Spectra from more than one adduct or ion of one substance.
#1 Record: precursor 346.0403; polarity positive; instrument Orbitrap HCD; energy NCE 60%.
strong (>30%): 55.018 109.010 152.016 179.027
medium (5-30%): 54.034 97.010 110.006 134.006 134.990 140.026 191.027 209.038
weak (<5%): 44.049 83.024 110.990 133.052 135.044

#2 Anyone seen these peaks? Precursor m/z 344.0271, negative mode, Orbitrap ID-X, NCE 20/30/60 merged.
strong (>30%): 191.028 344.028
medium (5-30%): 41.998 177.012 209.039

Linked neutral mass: 345.0330 from 346.0403 as [M+H]+; 345.0344 from 344.0271 as [M-H]-
Formula	C16H12ClN3O2S
Fragments	from the [M-H]- precursor, 191.028 C9H7N2OS-, 41.998 CNO-
Smiles	O=C(Cn1cnc(-c2cccs2)cc1=O)Nc1ccccc1Cl
